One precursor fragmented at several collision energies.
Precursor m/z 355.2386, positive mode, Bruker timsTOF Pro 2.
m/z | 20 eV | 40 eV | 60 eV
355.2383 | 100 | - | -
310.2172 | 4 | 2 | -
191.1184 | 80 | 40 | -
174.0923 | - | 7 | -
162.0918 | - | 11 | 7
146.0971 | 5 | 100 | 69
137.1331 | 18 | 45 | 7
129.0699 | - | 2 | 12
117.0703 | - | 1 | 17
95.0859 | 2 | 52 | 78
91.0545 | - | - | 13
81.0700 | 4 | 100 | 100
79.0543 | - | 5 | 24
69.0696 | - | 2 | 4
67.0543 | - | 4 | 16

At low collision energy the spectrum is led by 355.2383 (C22H31N2O2+); at high energy, 81.0700 (C6H9+) takes over.
Which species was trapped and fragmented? [M+H]+
Major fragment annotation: 191.1184 C11H15N2O+; 162.0918 C10H12NO+; 146.0971 C10H12N+; 137.1331 C10H17+; 129.0699 C10H9+; 117.0703 C9H9+; 95.0859 C7H11+; 91.0545 C7H7+
So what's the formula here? C22H30N2O2
Identify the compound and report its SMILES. NC(=O)C1(c2ccccc2)CCN(C(=O)C2CCCC3CCCCC32)C1
